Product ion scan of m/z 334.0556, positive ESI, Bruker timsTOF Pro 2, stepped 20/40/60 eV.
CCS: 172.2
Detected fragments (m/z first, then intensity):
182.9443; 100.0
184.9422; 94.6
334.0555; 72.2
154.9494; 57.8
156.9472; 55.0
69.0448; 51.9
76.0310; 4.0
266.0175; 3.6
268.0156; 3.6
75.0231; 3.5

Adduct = [M+H]+
Formula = C15H16BrN3O
Groups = amide, benzene ring, imidazole, aryl bromide
Smiles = O=C(NC1CCCC1n1ccnc1)c1ccc(Br)cc1
